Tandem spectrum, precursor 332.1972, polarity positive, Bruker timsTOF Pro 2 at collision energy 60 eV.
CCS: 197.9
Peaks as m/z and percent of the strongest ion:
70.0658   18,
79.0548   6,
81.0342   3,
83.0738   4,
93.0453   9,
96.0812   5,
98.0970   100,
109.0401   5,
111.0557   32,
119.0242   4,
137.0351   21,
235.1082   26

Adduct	[M+H]+
Precursor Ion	C18H26N3O3+
Fragments	235.1082 C12H15N2O3+, 137.0351 C6H5N2O2+, 111.0557 C5H7N2O+, 98.0970 C6H12N+, 96.0812 C6H10N+, 93.0453 C5H5N2+, 79.0548 C6H7+, 70.0658 C4H8N+
Formula	C18H25N3O3
Groups	amide, tertiary amine, pyridine, piperidine
Smiles	CN1CCC(Oc2ccc(NC(=O)C3CC4CCC3O4)cn2)CC1
